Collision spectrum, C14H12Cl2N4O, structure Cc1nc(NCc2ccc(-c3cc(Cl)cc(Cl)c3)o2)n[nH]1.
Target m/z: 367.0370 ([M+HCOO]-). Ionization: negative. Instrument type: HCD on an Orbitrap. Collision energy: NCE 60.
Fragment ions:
41.003 [73] 44.998 [999] 67.030 [26] [C3H3N2-] 82.040 [32] [C3H4N3-] 96.043 [498] [C3H4N4-] 97.051 [778] [C3H5N4-] 107.036 [163] 109.051 [86] [C4H5N4-] 121.051 [42] 123.031 [41] 123.067 [575] 133.051 [51] [C6H5N4-] 144.961 [174] [C6H3Cl2-] 147.067 [191] [C7H7N4-] 175.062 [907] [C8H7N4O-] 186.971 [142]
